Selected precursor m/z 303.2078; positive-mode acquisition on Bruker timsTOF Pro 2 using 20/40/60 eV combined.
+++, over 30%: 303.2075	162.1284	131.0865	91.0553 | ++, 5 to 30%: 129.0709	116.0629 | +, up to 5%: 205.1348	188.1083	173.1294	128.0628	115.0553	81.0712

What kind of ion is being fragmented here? [M+H]+. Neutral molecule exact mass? 302.1994. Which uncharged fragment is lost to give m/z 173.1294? C10H10. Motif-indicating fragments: 91.0553 = benzyl/tropylium. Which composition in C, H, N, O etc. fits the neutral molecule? C18H26N2O2. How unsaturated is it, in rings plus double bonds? 7. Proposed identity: 3-methyl-1-[(1r,4r)-4-hydroxycyclohexyl]-3-(1,2,3,4-tetrahydronaphthalen-2-yl)urea. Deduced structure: CN(C(=O)NC1CCC(O)CC1)C1CCc2ccccc2C1.
